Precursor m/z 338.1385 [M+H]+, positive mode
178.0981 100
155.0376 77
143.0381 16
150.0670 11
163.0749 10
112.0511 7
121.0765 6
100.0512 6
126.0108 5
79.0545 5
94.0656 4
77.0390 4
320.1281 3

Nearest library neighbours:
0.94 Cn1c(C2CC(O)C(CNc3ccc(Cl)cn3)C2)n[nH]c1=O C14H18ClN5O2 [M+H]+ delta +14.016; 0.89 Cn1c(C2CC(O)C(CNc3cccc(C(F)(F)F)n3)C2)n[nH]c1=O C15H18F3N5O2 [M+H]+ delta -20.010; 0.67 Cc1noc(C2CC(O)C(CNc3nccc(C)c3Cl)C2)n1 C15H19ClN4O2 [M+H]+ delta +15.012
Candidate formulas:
C15H20ClN5O2 (+2.0 ppm), C8H22F2N5O5P (-4.3 ppm), C10H20FN7O3S (-6.0 ppm), C12H23F4NO3S (-6.7 ppm), C14H21F2NO6 (-7.3 ppm); 57 CHNOPSFCl formulas within 10 ppm
Determine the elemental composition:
C15H20ClN5O2
Write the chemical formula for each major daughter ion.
178.0981 C9H12N3O+; 155.0376 C7H8ClN2+; 150.0670 C7H8N3O+; 143.0381 C6H8ClN2+; 126.0108 C6H5ClN+; 121.0765 C7H9N2+; 112.0511 C4H6N3O+; 100.0512 C3H6N3O+
Which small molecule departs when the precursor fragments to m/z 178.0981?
C6H9ClN2O
Tentative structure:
Cc1ccnc(NCC2CC(c3n[nH]c(=O)n3C)CC2O)c1Cl
Which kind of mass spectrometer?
Bruker timsTOF Pro 2
Energy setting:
40 eV
CCS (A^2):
183.5
